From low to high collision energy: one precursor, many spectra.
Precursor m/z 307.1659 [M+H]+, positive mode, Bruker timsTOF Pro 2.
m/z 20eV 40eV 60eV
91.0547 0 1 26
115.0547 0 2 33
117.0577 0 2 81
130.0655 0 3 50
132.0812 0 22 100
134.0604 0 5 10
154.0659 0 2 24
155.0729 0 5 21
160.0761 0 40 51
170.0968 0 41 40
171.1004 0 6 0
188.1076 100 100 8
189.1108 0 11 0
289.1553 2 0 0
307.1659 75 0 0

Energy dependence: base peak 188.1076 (C12H14NO+) at low CE -> 132.0812 (C9H10N+) at high CE.
- What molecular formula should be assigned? C16H22N2O4
- SMILES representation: CC(O)(CNC(=O)c1ccccc1N1CCCCC1)C(=O)O
